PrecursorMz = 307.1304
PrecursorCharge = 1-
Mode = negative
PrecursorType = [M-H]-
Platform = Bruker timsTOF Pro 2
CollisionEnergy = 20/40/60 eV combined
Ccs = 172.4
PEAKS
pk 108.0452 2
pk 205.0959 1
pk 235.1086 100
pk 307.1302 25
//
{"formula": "C15H20N2O5", "fragments": "235.1086 C12H15N2O3-", "name": "3-[1-(4-methoxypyridin-2-yl)-N-(oxan-4-yl)formamido]propanoic acid", "smiles": "COc1ccnc(C(=O)N(CCC(=O)O)C2CCOCC2)c1"}
